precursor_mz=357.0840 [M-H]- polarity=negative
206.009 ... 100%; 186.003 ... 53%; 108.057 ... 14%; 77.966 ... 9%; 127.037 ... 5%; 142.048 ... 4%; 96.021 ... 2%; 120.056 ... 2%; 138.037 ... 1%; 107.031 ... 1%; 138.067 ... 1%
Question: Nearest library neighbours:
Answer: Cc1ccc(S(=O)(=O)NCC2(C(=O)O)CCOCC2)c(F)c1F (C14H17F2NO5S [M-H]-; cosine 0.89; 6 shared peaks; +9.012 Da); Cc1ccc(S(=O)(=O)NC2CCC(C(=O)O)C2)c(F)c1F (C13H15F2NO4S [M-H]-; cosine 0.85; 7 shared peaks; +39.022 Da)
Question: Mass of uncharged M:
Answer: 358.0911
Question: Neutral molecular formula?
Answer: C14H16F2N4O3S
Question: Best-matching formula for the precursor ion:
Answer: C14H15F2N4O3S-
Question: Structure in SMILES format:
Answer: c1c(C)c(F)cc(F)c1S(=O)(=O)NCC1CCOC1c1ncn[nH]1
Question: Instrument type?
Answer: Bruker timsTOF Pro 2
Question: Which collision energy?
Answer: 40 eV
Question: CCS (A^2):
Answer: 176.4
